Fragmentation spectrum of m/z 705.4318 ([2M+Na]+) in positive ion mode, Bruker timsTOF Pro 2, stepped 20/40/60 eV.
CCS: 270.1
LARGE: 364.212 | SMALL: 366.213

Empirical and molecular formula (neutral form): C19H27N5O.
